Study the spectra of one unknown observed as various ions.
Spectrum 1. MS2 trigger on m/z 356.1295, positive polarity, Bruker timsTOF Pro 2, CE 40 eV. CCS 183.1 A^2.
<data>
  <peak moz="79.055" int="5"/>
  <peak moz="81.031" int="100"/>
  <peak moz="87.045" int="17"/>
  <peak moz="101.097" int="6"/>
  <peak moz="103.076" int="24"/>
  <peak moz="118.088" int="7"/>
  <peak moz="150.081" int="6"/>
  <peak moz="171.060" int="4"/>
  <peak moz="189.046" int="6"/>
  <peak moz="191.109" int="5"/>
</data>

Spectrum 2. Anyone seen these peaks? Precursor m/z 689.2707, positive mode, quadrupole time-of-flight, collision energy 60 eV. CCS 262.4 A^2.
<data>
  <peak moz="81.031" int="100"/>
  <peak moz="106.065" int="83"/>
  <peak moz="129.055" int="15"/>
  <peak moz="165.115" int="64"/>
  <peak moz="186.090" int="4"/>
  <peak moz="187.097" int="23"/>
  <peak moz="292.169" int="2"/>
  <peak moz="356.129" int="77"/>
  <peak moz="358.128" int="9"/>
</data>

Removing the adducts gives 333.1403 from 356.1295 as [M+Na]+, 333.1407 from 689.2707 as [2M+Na]+.
{"formula": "C18H23NO3S", "fragments": "from the [2M+Na]+ precursor, 356.129 C18H23NNaO3S+, 186.090 C10H13NNaO+, 165.115 C10H15NO+, 106.065 C7H8N+, 81.031 C3H6NaO+", "smiles": "CCC(O)CN(c1ccccc1)S(=O)(=O)c1cc(C)ccc1C"}
